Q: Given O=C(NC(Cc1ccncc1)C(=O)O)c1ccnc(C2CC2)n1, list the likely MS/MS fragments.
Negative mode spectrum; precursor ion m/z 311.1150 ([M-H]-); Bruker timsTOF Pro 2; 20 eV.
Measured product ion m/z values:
strong (>30%): 267.1251
medium (5-30%): 92.0512 162.0671
weak (<5%): 311.1162
CCS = 174.8
